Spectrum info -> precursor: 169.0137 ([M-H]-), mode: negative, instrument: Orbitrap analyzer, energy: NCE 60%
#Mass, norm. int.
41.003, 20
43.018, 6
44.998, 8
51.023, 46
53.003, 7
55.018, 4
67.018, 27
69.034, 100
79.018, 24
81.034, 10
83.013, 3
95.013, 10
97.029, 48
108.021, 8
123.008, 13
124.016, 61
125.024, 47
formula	C7H6O5
smiles	O=C(O)c1cc(O)c(O)c(O)c1
name	Gallic acid
